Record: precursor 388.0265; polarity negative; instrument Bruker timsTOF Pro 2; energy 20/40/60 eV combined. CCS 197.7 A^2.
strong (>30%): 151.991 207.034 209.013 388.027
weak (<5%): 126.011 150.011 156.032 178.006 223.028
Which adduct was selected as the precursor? [M-H]-
Formula: C18H13Cl2N3O3
2D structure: c1(Cl)cccc(-c2cc(C(=O)Nc3ccc(C(=O)NC)c(Cl)c3)on2)c1
